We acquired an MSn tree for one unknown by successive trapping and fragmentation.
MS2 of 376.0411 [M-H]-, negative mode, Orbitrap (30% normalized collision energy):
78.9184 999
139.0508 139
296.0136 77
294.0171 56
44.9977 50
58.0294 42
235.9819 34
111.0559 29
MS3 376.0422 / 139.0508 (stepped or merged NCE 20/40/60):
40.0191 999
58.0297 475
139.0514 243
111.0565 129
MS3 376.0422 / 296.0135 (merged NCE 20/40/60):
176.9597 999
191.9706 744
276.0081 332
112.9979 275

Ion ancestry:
C15H15BrN5O2-, minus C9H8BrN3 gives C6H7N2O2-
What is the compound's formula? C15H16BrN5O2
Predicted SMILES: CN1CCC(NC(=O)Nc2cnn(-c3ccccc3Br)c2)C1=O
